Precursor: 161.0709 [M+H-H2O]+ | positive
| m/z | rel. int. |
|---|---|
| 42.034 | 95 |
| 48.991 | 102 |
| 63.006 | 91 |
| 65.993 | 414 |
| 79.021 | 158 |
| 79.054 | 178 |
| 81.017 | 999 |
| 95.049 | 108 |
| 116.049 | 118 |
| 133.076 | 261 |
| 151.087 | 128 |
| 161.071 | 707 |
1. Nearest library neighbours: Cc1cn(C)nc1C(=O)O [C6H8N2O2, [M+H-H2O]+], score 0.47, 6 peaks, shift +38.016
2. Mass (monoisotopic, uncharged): 178.0742
3. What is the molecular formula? C9H10N2O2
4. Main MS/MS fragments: 133.076 C8H9N2+, 116.049 C8H6N+
5. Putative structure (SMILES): c12c(cnc(N)c1C(=O)O)CCC2
6. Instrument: Orbitrap ID-X, MSn scans merged into one pseudo-MS2
7. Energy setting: merged NCE 20/40/45/60
